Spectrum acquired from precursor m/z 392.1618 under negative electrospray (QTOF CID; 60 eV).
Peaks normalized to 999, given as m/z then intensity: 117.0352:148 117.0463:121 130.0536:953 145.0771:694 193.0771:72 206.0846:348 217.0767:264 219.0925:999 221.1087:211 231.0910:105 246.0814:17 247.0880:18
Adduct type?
[M-H]-
exact_mass_neutral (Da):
393.1689
Looking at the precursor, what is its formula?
C22H22N3O4-
Major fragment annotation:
221.1087 C15H13N2-, 219.0925 C15H11N2-, 145.0771 C9H9N2-, 130.0536 C8H6N2-, 117.0463 C7H5N2-
Give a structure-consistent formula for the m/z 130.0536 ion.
C8H6N2-
Neutral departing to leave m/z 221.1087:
C7H9NO4
What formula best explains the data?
C22H23N3O4
What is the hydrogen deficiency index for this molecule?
13
Which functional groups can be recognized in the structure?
carboxylic acid; amide; benzene ring; morpholine; imidazole
Give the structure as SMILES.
O=C(O)CC1CN(C(=O)CCc2nc3ccccc3n2-c2ccccc2)CCO1
Can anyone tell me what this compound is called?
2-{4-[3-(1-phenyl-1H-1,3-benzodiazol-2-yl)propanoyl]morpholin-2-yl}acetic acid
